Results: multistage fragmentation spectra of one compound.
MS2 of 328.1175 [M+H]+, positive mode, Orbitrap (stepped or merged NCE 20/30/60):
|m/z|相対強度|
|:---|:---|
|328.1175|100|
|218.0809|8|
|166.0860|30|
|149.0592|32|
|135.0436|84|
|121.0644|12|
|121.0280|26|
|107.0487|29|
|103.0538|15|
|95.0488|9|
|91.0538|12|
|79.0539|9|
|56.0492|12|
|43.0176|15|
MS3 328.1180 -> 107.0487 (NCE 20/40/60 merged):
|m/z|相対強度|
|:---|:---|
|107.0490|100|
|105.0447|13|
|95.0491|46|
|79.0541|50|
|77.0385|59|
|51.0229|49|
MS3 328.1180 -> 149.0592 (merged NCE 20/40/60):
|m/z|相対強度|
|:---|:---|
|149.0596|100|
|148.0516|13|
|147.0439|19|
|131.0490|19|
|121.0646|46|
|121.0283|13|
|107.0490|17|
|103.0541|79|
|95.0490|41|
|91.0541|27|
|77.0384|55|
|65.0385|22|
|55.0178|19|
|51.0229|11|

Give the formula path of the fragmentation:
C18H18NO5+ -(C11H11NO4)-> C7H7O+
C18H18NO5+ -(C9H9NO3)-> C9H9O2+
Question: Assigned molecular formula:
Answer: C18H17NO5
Question: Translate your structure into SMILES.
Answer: O=C(NCC1COc2ccccc2O1)C1COc2ccccc2O1
